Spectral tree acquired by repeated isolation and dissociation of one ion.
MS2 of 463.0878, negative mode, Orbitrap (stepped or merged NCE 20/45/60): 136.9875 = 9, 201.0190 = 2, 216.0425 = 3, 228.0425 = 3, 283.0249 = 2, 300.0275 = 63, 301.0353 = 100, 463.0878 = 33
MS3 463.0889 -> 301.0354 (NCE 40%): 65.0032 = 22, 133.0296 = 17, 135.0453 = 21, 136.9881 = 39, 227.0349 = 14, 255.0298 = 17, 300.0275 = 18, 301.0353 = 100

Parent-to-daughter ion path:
C21H19O12- -(C6H10O5)-> C15H9O7-
- Which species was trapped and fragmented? [M-H]-
- Molecular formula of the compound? C21H20O12
- NP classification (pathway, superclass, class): Shikimates and Phenylpropanoids > Flavonoids
- Resolved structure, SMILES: c1(OC2OC(CO)C(O)C(O)C2O)cc2oc(-c3ccc(O)c(O)c3)cc(=O)c2c(O)c1O
- Molecule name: 6-Hydroxyluteolin 7-glucoside
- Producer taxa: Globularia alypum, Salvia rosmarinus, Salvia officinalis
